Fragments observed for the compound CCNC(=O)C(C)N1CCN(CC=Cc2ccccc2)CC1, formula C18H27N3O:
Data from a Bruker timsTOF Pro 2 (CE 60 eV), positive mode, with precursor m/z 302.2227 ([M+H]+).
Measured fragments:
mz,intensity,formula
83.061,27,C4H7N2+
84.069,24,C4H8N2+
91.055,603,C7H7+
115.055,999,C9H7+
117.070,534,C9H9+
